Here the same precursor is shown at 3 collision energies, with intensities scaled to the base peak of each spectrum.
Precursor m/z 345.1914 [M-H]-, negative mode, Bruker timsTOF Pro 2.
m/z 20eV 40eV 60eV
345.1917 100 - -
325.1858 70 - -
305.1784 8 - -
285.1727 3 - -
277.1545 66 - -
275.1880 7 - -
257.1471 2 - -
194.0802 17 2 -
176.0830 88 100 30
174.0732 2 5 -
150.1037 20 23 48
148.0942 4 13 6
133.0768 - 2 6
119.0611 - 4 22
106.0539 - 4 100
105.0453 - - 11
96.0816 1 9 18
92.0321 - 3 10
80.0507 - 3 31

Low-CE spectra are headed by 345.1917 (C16H24F3N4O-); high-CE spectra are headed by 106.0539 (C6H6N2-).
1. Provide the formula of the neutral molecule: C16H25F3N4O
2. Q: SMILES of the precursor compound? CC(C)(C)CC(NC(=O)N1CCCCC1c1cn[nH]c1)C(F)(F)F
